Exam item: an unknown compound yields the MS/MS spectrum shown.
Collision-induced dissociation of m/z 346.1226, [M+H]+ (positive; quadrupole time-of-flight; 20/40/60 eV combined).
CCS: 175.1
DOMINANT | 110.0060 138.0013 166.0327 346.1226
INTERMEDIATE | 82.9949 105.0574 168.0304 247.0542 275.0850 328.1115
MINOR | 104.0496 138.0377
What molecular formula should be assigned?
C17H19N3O3S
Which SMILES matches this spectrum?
CCSc1ccc(C(=O)Nc2cccc(OCC(=O)NC)c2)cn1
